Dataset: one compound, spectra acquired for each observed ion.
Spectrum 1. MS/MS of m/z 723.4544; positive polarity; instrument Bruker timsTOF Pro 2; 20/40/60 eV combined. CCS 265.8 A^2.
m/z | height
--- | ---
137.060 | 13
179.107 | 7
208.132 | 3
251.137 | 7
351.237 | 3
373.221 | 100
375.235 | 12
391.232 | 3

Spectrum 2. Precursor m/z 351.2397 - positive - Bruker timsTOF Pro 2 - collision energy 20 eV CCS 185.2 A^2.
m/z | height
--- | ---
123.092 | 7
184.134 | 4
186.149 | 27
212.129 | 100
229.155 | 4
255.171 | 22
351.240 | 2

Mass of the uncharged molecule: 350.2326 from 723.4544 as [2M+Na]+; 350.2324 from 351.2397 as [M+H]+.
Formula	C18H30N4O3
Fragments	from the [M+H]+ precursor, 255.171 C13H23N2O3+; 212.129 C11H18NO3+; 186.149 C10H20NO2+; 184.134 C10H18NO2+; 123.092 C7H11N2+
Smiles	Cc1c(C(C)NC(=O)N(CC2CCCO2)CC2CCCO2)cnn1C
